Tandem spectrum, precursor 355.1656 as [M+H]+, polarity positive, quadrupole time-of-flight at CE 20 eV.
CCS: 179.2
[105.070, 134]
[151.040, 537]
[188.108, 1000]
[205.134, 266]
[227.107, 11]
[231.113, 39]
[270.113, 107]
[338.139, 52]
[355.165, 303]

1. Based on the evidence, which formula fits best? C20H22N2O4
2. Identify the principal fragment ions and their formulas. 338.139 C20H20NO4+; 270.113 C16H16NO3+; 231.113 C13H15N2O2+; 205.134 C12H17N2O+; 188.108 C12H14NO+; 151.040 C8H7O3+; 105.070 C8H9+
3. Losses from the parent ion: H3N (ammonia) to 338.139
4. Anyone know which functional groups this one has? amide, lactam, phenol, methoxy, benzene ring
5. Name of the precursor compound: 2-hydroxy-3-methoxy-N-({3-[(2-oxopyrrolidin-1-yl)methyl]phenyl}methyl)benzamide
6. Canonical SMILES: COc1cccc(C(=O)NCc2cccc(CN3CCCC3=O)c2)c1O
